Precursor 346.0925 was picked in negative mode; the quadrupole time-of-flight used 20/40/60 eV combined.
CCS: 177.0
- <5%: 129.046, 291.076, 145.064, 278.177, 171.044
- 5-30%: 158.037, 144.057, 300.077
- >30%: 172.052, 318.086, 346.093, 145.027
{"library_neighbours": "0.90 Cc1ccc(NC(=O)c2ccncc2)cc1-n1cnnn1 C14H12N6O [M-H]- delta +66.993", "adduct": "[M-H]-", "candidate_formulas": "C11H18FN7OS2 (-0.1 ppm), C16H12F3N5O (+1.1 ppm), C12H14N9O2P (-3.0 ppm), C9H17F3N5O4P (+7.9 ppm); 83 CHNOPSFCl formulas within 10 ppm", "formula": "C16H12F3N5O", "groups": "amide, benzene ring, trifluoromethyl", "name": "N-[2-methyl-5-(1H-1,2,3,4-tetrazol-1-yl)phenyl]-4-(trifluoromethyl)benzamide", "smiles": "Cc1ccc(-n2cnnn2)cc1NC(=O)c1ccc(C(F)(F)F)cc1"}
